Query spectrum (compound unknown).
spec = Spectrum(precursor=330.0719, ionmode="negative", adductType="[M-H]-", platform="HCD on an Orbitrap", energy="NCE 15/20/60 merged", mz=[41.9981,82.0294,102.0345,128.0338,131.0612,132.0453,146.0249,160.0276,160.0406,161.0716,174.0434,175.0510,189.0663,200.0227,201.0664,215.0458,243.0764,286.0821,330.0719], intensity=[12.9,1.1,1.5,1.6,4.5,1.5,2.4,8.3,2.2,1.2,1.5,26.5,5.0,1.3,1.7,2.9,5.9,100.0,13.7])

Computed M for [M-H]-: 330.0719 + 1.0073 = 331.0792
With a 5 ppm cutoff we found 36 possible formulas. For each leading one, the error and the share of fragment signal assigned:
C16H14FN3O2S +0.3 ppm, 94%
C10H14ClN7O4 -1.2 ppm, 100%
C13H15F2N3O3S -3.1 ppm, 99%
C15H13N3O6 -3.8 ppm, 99%
Rather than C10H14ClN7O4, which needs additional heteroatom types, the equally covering C15H13N3O6 is selected (-3.8 ppm, RDBE 11).
Fragment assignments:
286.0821 C14H12N3O4-, loss of carbon dioxide (CO2)
243.0764 C13H11N2O3-, loss of C2HNO3
189.0663 C10H9N2O2-, loss of C5H3NO4
175.0510 C9H7N2O2-, loss of C6H5NO4
160.0276 C8H4N2O2-, loss of C7H8NO4
131.0612 C8H7N2-, loss of C7H5NO6
41.9981 CNO-, loss of C14H12N2O5; cyanate
Fragmentation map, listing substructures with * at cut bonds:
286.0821 *CNc1cccc2c1C(=O)N(C1CCC(=O)NC1=O)C2=O
175.0510 *CNc1cccc2c1C(=O)N(*)C2=O
160.0276 *Nc1cccc2c1C(=O)N(*)C2=O
Matched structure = Thalidomide-NH-CH2-COOH, C15H13N3O6, O=C(O)CNc1cccc2c1C(=O)N(C1CCC(=O)NC1=O)C2=O
Be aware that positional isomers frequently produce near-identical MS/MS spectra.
